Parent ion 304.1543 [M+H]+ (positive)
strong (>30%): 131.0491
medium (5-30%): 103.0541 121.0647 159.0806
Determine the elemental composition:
C17H21NO4
Top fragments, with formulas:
159.0806 C11H11O+; 131.0491 C9H7O+; 103.0541 C8H7+
Please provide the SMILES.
O=C(NC1(C(=O)O)CCOCC1)c1ccc(C2CCC2)cc1
Instrument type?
Orbitrap ID-X
Which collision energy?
NCE 60
